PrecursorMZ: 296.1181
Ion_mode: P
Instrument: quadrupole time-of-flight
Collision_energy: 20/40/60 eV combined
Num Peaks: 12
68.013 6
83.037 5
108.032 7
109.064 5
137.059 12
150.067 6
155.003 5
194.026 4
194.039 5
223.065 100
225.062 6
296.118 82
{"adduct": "[M+H]+", "formula": "C12H17N5O2S", "smiles": "CCCc1cc(=O)n2nc(NCC(=O)NCC)sc2n1", "name": "N-ethyl-2-({5-oxo-7-propyl-5H-[1,3,4]thiadiazolo[3,2-a]pyrimidin-2-yl}amino)acetamide"}
